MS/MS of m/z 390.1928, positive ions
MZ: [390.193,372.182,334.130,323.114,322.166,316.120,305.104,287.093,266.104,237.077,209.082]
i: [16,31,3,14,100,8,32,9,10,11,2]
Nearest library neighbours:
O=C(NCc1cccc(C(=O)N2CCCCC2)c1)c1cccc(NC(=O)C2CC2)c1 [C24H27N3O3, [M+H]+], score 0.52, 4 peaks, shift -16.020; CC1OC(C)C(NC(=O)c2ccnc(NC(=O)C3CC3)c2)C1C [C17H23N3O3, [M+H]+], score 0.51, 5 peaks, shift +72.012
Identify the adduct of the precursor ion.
[M+H]+
Based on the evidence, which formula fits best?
C22H23N5O2
Major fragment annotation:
372.182 C22H22N5O+; 322.166 C18H20N5O+; 316.120 C18H14N5O+; 305.104 C17H13N4O2+; 287.093 C17H11N4O+; 266.104 C14H12N5O+; 237.077 C13H9N4O+
What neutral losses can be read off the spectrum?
H2O (water) to 372.182
Predicted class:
Pyridines and derivatives / Phenylpyridines
Record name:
Solcitinib
Any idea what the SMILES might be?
CC1(C)CN(C(=O)c2ccc(-c3cccc4nc(NC(=O)C5CC5)nn34)cc2)C1
Instrument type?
Orbitrap ID-X
CE:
NCE 45
